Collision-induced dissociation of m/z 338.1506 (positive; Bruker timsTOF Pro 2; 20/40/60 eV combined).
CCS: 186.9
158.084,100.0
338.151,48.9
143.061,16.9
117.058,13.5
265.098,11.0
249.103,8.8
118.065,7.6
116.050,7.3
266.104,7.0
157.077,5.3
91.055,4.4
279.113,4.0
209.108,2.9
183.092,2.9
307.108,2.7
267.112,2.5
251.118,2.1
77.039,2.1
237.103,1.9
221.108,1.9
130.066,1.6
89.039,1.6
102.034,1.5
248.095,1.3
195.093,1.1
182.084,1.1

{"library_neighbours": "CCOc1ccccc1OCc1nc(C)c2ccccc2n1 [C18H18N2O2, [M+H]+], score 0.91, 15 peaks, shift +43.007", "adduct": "[M+H]+", "formula": "C19H19N3O3", "smiles": "N(C)C(=O)COc1ccc(OCc2nc(C)c3ccccc3n2)cc1"}
